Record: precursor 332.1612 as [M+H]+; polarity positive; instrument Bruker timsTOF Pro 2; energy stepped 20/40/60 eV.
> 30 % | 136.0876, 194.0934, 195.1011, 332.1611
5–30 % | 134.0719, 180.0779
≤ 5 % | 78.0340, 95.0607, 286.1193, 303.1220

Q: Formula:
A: C17H21N3O4
Q: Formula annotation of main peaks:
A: 303.1220 C15H17N3O4+, 286.1193 C15H16N3O3+, 194.0934 C9H12N3O2+, 180.0779 C8H10N3O2+, 136.0876 C7H10N3+, 134.0719 C7H8N3+
Q: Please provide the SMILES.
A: CCOc1ccccc1OCc1nnc2n1CCC(C(=O)OC)C2
